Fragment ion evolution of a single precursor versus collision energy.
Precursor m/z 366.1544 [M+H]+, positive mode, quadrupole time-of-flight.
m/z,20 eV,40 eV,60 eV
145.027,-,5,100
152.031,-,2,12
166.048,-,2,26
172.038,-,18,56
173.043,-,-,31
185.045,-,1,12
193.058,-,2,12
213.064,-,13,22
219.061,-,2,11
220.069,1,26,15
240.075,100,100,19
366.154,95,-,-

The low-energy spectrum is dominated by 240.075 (C11H9F3N3+), the high-energy spectrum by 145.027 (C7H4F3+).
fragments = 240.075 C11H9F3N3+; 213.064 C10H8F3N2+; 185.045 C9H5N4O+; 145.027 C7H4F3+
formula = C17H18F3N5O
smiles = CCCCc1noc(CNc2cnn(-c3cccc(C(F)(F)F)c3)c2)n1
name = N-[(3-butyl-1,2,4-oxadiazol-5-yl)methyl]-1-[3-(trifluoromethyl)phenyl]-1H-pyrazol-4-amine
